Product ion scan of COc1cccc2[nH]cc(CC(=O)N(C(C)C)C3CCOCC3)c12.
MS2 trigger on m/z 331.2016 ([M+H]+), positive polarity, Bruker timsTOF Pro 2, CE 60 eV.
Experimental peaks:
77.0397[5]
103.0551[15]
117.0583[15]
128.0505[6]
130.0659[100]
132.0816[14]
145.0533[6]
146.0597[4]
147.0685[3]
159.0687[3]
160.0765[29]
CCS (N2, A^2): 180.0
